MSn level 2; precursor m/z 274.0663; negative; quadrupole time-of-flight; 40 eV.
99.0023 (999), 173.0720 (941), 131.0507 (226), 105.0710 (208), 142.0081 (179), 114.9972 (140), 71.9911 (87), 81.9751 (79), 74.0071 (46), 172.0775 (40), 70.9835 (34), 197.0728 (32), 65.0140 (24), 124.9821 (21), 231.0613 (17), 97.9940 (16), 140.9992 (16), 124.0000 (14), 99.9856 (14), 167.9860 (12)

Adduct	[M-H]-
Neutral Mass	275.0728
Formula	C13H13N3O2S
Rdbe	9
Smiles	Cc1ccccc1CC(=O)Nc1nc(C(N)=O)cs1
